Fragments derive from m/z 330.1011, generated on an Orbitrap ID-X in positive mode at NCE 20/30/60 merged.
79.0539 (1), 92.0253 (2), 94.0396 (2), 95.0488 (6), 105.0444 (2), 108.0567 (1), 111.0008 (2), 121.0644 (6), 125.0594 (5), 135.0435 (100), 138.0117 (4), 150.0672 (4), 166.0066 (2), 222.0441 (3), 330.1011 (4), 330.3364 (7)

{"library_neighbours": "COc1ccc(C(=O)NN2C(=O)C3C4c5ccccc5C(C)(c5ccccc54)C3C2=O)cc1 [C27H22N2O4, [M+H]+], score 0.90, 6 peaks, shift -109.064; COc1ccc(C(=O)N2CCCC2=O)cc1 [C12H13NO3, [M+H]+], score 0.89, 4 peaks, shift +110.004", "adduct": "[M+H]+", "formula": "C15H15N5O2S", "smiles": "CCn1nnc2c(SCC(=O)c3ccc(OC)cc3)ncnc21"}
